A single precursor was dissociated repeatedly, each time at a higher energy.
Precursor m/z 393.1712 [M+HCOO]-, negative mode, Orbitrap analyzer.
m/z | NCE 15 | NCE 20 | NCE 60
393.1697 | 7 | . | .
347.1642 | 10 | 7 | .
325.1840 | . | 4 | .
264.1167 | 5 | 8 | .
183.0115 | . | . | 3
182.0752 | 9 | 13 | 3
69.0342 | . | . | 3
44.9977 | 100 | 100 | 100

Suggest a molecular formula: C16H24N6OS. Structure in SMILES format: Cn1ncnc1C1(O)CCN(c2nc(C3CCCCC3)ns2)CC1.
